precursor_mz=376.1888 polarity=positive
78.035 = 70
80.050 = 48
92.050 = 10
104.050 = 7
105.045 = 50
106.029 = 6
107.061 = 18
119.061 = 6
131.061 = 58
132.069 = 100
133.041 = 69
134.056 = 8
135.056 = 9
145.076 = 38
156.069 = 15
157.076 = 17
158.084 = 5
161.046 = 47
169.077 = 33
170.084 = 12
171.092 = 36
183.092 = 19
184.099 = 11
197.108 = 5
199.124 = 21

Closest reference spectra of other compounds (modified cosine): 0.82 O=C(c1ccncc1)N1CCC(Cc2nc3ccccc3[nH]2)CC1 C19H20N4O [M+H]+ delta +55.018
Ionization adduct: [M+H]+
So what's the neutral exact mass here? 375.1808
So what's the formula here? C20H21N7O
What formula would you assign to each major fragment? 161.046 C7H5N4O+; 132.069 C8H8N2+; 131.061 C8H7N2+; 80.050 C5H6N+; 78.035 C5H4N+
RDBE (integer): 14
Suggested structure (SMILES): O=C(c1ccnc2c1nnn2C)N1CCC(Cc2nc3ccccc3[nH]2)CC1
Which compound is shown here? 2-[(1-{3-methyl-3H-[1,2,3]triazolo[4,5-b]pyridine-7-carbonyl}piperidin-4-yl)methyl]-1H-1,3-benzodiazole
Instrument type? Bruker timsTOF Pro 2
Which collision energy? 60 eV
CCS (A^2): 188.1
